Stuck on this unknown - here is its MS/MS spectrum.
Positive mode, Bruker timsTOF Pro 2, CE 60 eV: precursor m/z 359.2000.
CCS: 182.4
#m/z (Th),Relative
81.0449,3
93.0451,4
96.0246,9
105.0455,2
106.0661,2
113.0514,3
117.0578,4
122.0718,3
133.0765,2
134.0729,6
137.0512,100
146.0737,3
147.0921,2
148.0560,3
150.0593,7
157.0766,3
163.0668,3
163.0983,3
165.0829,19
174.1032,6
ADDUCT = [M+H]+
NEUTRAL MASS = 358.1917
PRECURSOR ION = C18H24FN6O+
FRAGMENTS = 165.0829 C9H10FN2+, 137.0512 C7H6FN2+, 96.0246 C5H3FN+
FORMULA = C18H23FN6O
RDBE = 10
GROUPS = amide; aniline nitrogen; pyridine; pyrrolidine; pyrimidine; aryl fluoride
SMILES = Cc1nc(C(=O)N(C)C)nc(N2CCC(Nc3ncccc3F)C2)c1C
